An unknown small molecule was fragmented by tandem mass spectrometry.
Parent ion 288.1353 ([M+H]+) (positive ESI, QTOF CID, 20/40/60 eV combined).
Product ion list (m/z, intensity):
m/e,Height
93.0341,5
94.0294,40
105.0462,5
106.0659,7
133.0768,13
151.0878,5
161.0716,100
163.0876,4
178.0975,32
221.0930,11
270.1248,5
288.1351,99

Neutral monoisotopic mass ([M+H]+): 288.1353 - 1.0073 = 287.1280 Da
Mass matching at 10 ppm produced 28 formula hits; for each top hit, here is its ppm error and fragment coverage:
C8H17N9OS +1.2 ppm, 98%
C15H17N3O3 +3.6 ppm, 100%
C9H18N7O2P +7.2 ppm, 100%
C8H14FN9O2 +9.0 ppm, 100%
Fragment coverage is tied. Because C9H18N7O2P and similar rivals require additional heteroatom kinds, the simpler C15H17N3O3 is chosen (+3.6 ppm; RDBE 9).
Going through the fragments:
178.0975 C9H12N3O+, loss of C6H6O2
161.0716 C9H9N2O+, loss of C6H9NO2
133.0768 C8H9N2+, loss of C7H9NO3
94.0294 C5H4NO+, loss of C10H14N2O2
93.0341 C6H5O+, loss of C9H13N3O2
What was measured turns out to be Cc1nc(C2CC2)ncc1C(=O)NC1CC2(C(=O)O)CC12, i.e. C15H17N3O3.
